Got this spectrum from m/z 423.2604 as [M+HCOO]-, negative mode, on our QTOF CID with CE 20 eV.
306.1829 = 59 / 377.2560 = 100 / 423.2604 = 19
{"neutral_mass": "378.2631", "formula": "C20H34N4O3", "groups": "amide, urea, pyrrolidine", "smiles": "CC1CC1C(=O)NCC1CCC(CNC(=O)CNC(=O)N2CCCC2)CC1"}
